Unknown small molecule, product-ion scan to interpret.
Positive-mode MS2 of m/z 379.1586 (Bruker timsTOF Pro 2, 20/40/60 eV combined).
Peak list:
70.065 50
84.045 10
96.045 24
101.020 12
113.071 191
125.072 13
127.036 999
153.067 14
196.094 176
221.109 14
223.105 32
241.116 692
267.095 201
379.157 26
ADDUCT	[M+H]+
FRAGMENTS	267.095 C13H13F2N2O2+; 241.116 C12H15F2N2O+; 223.105 C12H13F2N2+; 196.094 C11H12F2N+; 127.036 C7H5F2+; 113.071 C5H9N2O+; 70.065 C4H8N+
FORMULA	C18H20F2N4O3
GROUPS	lactam, urea, benzene ring, aryl fluoride
SMILES	Cc1cc(CNC(=O)NC2CCCN(Cc3ccc(F)cc3F)C2=O)no1
NAME	1-{1-[(2,4-difluorophenyl)methyl]-2-oxopiperidin-3-yl}-3-[(5-methyl-1,2-oxazol-3-yl)methyl]urea
